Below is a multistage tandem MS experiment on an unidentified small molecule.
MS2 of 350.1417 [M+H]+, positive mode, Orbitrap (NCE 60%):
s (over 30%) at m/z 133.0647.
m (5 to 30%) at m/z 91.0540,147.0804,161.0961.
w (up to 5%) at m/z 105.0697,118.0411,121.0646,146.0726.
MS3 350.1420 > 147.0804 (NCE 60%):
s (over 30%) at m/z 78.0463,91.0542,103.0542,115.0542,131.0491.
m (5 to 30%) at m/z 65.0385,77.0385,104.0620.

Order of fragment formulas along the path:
C18H24NO4S+ -(C8H13NO3S)-> C10H11O+
- Determine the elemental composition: C18H23NO4S
- Give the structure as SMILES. COc1ccc(C2(C(=O)N3CC4CCS(=O)(=O)C4C3)CCC2)cc1
